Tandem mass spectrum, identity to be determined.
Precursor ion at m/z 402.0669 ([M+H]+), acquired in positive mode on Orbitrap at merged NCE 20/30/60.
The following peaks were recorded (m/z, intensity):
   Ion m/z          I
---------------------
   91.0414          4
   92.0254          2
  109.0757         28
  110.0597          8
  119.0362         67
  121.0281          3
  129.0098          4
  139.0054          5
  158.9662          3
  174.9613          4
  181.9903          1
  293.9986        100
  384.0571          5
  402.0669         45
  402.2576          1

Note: [M+H]+ assumed; M = 402.0669 - 1.0073 = 401.0596 Da.
Mass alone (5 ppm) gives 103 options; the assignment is C19H16ClN3O3S, error -1.2 ppm, RDBE 13.
Fragments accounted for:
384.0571 C19H15ClN3O2S+, loss of water (H2O)
293.9986 C13H9ClNO3S+, loss of C6H8N2
174.9613 C6H4ClO2S+, loss of C13H13N3O
109.0757 C6H9N2+, loss of C13H8ClNO3S
91.0414 C6H5N+, loss of C13H12ClN2O3S
Product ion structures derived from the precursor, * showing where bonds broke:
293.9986 *C(=O)c1ccc(NS(=O)(=O)c2cccc(Cl)c2)cc1
174.9613 *S(=O)(=O)c1cccc(Cl)c1
109.0757 *NCc1ccccn1
91.0414 *Cc1ccccn1
Solution: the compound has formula C19H16ClN3O3S and SMILES O=C(NCc1ccccn1)c1ccc(NS(=O)(=O)c2cccc(Cl)c2)cc1.
